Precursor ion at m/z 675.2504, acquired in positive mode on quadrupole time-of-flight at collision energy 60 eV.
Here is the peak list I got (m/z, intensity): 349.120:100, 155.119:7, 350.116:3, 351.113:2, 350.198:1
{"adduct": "[2M+Na]+", "formula": "C15H22N2O4S", "precursor_ion": "C30H44N4NaO8S2+", "smiles": "COc1ccc(S(=O)(=O)CC(C)C(=O)N2CCC(N)C2)cc1"}
